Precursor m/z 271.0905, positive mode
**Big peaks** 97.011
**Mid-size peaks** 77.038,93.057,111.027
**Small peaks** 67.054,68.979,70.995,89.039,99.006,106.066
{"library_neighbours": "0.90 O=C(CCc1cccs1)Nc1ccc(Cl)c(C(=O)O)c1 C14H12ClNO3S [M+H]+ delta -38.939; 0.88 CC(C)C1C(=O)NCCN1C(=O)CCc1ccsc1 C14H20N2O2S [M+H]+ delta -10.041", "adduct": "[M+H]+", "candidate_formulas": "C10H17F2O4P (-0.1 ppm), C15H14N2OS (+2.0 ppm), C17H15ClO (+7.7 ppm), C7H13ClF2N6O (+9.2 ppm); 30 CHNOPSFCl formulas within 10 ppm", "formula": "C15H14N2OS", "precursor_ion": "C15H15N2OS+", "smiles": "C(CC(=O)Nc1ccc(CC#N)cc1)c1ccsc1", "instrument": "Bruker timsTOF Pro 2", "collision_energy": "60 eV", "ccs": "168.1"}
